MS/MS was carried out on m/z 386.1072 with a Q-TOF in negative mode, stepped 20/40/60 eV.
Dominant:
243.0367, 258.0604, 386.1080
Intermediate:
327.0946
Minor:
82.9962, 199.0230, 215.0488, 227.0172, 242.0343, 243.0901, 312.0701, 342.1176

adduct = [M-H]-
formula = C20H21NO5S
smiles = COc1cc2c(cc1OC)C(c1cccs1)N(C(=O)C1CC1C(=O)O)CC2
